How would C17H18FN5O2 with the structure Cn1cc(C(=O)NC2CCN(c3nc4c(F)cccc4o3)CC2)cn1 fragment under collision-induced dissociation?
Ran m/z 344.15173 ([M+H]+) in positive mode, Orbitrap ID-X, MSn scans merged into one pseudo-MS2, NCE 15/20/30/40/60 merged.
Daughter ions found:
344.15157 432 C17H19FN5O2+
262.09866 24 C13H13FN3O2+
219.09288 41 C12H12FN2O+
165.04591 75 C8H6FN2O+
109.03947 999 C5H5N2O+
82.02869 26 C4H4NO+
53.03857 40 C4H5+
42.03388 20 C2H4N+
